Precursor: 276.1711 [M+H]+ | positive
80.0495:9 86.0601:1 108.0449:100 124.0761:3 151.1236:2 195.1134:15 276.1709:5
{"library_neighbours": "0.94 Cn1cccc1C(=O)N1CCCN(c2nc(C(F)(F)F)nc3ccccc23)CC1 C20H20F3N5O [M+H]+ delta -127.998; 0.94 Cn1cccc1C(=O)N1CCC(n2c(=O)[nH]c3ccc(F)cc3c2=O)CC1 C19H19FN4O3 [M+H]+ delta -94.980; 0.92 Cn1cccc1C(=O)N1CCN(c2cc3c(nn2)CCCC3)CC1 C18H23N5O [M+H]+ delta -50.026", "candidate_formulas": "C8H21N9S (-0.9 ppm), C15H21N3O2 (+1.6 ppm), C14H26ClNO2 (-5.0 ppm), C10H21F4N3O (+6.4 ppm); 8 CHNOPSFCl formulas within 10 ppm", "formula": "C15H21N3O2", "precursor_ion": "C15H22N3O2+", "rdbe": "7", "smiles": "Cn1cccc1C(=O)N1CCC(N2CCCC2=O)CC1", "instrument": "Bruker timsTOF Pro 2", "collision_energy": "stepped 20/40/60 eV", "ccs": "162.3"}
